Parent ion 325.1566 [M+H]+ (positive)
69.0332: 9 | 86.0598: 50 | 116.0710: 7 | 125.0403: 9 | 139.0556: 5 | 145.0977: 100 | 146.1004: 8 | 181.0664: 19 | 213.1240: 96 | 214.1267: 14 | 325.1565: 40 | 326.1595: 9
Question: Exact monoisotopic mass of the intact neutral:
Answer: 324.1485
Question: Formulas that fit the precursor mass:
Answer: C16H21FN2O4 (+2.4 ppm), C7H20F4N8S (+7.9 ppm), C15H24F3O2P (+8.4 ppm); 42 CHNOPSFCl formulas within 10 ppm
Question: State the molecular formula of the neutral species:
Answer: C16H21FN2O4
Question: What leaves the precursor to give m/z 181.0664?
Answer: C6H12N2O2
Question: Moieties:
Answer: amide, benzene ring, morpholine, aryl fluoride
Question: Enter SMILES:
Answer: C(=O)(NC)C1CN(C(=O)CCCOc2ccccc2F)CCO1
Question: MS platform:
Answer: Bruker timsTOF Pro 2
Question: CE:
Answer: 20/40/60 eV combined
Question: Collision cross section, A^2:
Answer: 173.2
